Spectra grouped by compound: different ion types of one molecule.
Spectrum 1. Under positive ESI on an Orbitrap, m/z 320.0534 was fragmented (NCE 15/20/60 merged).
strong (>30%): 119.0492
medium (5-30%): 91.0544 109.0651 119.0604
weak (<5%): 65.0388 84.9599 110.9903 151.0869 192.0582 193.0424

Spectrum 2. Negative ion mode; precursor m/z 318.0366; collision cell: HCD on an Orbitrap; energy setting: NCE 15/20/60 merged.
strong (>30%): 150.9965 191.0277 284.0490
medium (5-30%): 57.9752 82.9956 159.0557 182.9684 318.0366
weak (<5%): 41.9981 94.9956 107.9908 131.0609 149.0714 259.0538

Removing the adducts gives 319.0461 from 320.0534 as [M+H]+, 319.0439 from 318.0366 as [M-H]-.
{"formula": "C14H13N3O2S2", "fragments": "from the [M-H]- precursor, 191.0277 C9H7N2OS-, 182.9684 C6H3N2OS2-, 149.0714 C8H9N2O-, 82.9956 C4H3S-, 57.9752 CNS-", "smiles": "Cc1cccc(C(=O)NNC(=S)NC(=O)c2cccs2)c1", "name": "N-{[2-(3-methylbenzoyl)hydrazino]carbothioyl}thiophene-2-carboxamide"}
